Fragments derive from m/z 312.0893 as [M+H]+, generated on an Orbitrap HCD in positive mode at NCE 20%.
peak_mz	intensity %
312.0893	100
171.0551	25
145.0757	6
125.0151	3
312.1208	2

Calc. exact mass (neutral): 311.0825
Anyone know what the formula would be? C17H14ClN3O
What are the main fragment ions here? 171.0551 C10H7N2O+; 145.0757 C9H9N2+
Output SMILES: c1ccc(C(=O)NCc2cccc(Cl)c2)n1-c1cccnc1
So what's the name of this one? N-[(3-CHLOROPHENYL)METHYL]-1-(PYRIDIN-3-YL)-1H-PYRROLE-2-CARBOXAMIDE
